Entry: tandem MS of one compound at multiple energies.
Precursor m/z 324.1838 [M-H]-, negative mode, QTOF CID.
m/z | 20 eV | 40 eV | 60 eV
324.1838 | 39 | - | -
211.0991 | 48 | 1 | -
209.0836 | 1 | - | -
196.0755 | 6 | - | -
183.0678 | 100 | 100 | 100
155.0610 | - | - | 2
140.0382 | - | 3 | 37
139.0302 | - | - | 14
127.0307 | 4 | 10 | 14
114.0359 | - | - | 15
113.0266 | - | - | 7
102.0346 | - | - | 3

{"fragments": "211.0991 C12H11N4-, 183.0678 C10H7N4-, 140.0382 C9H4N2-, 139.0302 C9H3N2-", "formula": "C18H23N5O", "smiles": "CCC(C)(C)NC(=O)C(C)n1c(C)nnc1-c1cccc(C#N)c1"}
